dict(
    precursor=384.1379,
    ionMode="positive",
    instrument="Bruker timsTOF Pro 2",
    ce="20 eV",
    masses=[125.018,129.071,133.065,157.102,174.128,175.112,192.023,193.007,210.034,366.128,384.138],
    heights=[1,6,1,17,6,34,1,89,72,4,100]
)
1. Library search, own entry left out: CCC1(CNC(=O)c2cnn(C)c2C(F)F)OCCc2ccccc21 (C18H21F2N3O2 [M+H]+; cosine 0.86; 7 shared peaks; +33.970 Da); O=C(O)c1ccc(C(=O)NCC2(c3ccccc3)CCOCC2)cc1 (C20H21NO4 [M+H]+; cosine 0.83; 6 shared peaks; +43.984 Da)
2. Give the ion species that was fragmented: [M+H]+
3. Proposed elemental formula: C20H21N3O3S
4. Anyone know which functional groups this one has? amide; benzene ring; thiazole; pyrimidine
5. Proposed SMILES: c1ccc2c(c1)C(CC)(CNC(=O)c1cnc3scc(C)n3c1=O)OCC2
